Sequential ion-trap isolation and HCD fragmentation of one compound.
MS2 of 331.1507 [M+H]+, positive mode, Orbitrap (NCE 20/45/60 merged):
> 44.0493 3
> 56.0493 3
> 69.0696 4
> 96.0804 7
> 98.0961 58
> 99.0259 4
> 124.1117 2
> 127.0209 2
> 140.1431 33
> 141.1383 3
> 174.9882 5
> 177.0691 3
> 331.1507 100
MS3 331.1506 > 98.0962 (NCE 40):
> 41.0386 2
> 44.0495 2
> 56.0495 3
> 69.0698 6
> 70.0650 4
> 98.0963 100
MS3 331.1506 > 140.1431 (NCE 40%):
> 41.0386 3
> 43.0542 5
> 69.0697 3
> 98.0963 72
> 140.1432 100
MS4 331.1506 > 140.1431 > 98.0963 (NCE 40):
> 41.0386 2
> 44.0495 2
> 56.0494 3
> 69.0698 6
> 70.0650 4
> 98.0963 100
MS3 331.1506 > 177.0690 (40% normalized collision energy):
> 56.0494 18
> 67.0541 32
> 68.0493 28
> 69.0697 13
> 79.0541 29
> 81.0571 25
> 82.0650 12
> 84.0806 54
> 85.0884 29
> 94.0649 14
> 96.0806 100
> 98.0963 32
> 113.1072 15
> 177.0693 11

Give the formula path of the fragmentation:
C15H27N2O2S2+ -(C9H15NO2S2)-> C6H12N+
C15H27N2O2S2+ -(C6H9NO2S2)-> C9H18N+ -(C3H6)-> C6H12N+
C15H27N2O2S2+ -(C9H14S)-> C6H13N2O2S+
Q: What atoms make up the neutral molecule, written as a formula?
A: C15H26N2O2S2
Q: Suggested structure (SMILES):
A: CCc1ccc(S(=O)(=O)NCC2CCN(C(C)C)CC2)s1
